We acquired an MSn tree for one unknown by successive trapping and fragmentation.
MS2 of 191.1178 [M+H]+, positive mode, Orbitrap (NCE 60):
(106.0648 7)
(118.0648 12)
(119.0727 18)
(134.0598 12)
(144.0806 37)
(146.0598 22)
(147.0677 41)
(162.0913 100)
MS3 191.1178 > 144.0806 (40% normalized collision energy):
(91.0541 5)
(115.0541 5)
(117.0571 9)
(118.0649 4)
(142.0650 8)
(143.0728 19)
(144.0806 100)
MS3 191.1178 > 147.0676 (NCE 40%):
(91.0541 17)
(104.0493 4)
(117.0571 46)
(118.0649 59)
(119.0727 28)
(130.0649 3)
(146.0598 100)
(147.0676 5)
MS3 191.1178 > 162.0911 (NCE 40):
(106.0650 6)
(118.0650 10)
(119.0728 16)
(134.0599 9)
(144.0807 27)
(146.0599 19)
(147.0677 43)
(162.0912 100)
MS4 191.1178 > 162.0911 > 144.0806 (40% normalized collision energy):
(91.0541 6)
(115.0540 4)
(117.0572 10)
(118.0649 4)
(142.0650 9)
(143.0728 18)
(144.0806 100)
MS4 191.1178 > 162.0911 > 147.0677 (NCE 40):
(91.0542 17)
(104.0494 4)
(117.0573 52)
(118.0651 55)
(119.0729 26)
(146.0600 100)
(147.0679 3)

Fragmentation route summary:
C11H15N2O+ -(CH5NO)-> C10H10N+
C11H15N2O+ -(C2H6N)-> C9H9NO+
C11H15N2O+ -(CH3N)-> C10H12NO+ -(H2O)-> C10H10N+
C11H15N2O+ -(CH3N)-> C10H12NO+ -(CH3)-> C9H9NO+
FORMULA	C11H14N2O
SMILES	c1cnc2c(c1)COC21CCNCC1
